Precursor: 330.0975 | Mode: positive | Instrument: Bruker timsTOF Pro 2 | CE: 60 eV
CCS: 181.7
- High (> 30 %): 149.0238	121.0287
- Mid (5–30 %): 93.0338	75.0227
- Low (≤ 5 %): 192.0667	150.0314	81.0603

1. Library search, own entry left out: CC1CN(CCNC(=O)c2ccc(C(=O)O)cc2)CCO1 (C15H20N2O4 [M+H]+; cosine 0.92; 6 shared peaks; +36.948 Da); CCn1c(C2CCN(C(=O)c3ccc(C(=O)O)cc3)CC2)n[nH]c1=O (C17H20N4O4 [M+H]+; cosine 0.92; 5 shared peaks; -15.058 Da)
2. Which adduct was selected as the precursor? [M+H]+
3. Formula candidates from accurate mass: C17H15NO6 (+0.9 ppm), C17H16ClN3O2 (-8.8 ppm), C12H19Cl2F2N3O (+8.8 ppm), C8H18ClFN7O2P (-9.1 ppm); 66 CHNOPSFCl formulas within 10 ppm
4. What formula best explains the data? C17H15NO6
5. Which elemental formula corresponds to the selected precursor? C17H16NO6+
6. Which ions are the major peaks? 149.0238 C8H5O3+; 121.0287 C7H5O2+; 93.0338 C6H5O+
7. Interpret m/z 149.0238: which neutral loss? C9H11NO3
8. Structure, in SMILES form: O=C(O)c1ccc(C(=O)NCCOc2ccc3c(c2)OCO3)cc1
